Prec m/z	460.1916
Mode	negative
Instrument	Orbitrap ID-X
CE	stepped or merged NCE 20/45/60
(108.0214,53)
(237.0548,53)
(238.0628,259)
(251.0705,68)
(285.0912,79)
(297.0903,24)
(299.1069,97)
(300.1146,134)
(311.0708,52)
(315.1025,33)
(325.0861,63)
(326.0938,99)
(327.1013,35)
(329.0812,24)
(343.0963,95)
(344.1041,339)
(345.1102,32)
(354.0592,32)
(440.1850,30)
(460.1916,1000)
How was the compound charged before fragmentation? [M-H]-. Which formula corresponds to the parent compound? C28H28FNO4. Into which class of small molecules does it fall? Hydroxyflavonoids. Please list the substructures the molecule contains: phenol, tertiary amine, benzene ring. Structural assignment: C1(c2cccc(O)c2)=C(C)c2cc(O)ccc2OC1c1ccc(OCCN2CC(CF)C2)cc1.
